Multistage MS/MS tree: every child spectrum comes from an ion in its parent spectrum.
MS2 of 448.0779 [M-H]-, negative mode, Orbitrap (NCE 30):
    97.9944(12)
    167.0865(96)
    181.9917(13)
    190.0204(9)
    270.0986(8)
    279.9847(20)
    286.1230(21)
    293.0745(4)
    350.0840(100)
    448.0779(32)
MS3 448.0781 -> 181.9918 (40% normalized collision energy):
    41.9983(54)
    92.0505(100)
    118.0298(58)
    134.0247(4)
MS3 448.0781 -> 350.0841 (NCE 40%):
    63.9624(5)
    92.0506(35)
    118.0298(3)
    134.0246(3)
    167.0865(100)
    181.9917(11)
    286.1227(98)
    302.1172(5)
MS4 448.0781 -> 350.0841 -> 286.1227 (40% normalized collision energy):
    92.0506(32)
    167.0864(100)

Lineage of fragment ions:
C23H18N3O3S2- -(C16H14N2S)-> C7H4NO3S-
C23H18N3O3S2- -(C3H2N2S)-> C20H16NO3S- -(O2S)-> C20H16NO-
Q: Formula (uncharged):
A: C23H19N3O3S2
Q: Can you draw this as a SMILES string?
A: O=C(Nc1ccc(S(=O)(=O)Nc2nccs2)cc1)C(c1ccccc1)c1ccccc1
